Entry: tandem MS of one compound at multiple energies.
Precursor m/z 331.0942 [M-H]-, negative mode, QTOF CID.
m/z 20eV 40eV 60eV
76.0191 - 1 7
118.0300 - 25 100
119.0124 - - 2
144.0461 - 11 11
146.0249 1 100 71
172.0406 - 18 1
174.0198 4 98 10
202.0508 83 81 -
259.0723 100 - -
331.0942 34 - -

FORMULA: C16H16N2O6
SMILES: c1(-c2ccc3c(c2)OCCO3)ocnc1C(=O)N(C)CCC(=O)O
